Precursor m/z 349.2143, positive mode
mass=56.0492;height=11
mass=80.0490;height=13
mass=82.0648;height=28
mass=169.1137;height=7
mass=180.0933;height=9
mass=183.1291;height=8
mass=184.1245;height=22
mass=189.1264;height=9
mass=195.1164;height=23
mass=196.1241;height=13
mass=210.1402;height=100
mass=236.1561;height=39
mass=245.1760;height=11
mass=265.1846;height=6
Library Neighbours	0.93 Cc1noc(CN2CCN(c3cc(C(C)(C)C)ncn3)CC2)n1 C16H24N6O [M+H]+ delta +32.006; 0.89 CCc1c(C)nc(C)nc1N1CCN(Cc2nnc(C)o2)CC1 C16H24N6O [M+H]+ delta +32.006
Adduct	[M+H]+
Neutral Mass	348.2074
Formula	C17H25FN6O
Smiles	Cc1nc(CN2CCN(c3nc(C(C)(C)C)nc(C)c3F)CC2)no1
Name	2-tert-butyl-5-fluoro-4-methyl-6-{4-[(5-methyl-1,2,4-oxadiazol-3-yl)methyl]piperazin-1-yl}pyrimidine
Instrument	Orbitrap ID-X
Collision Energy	NCE 60
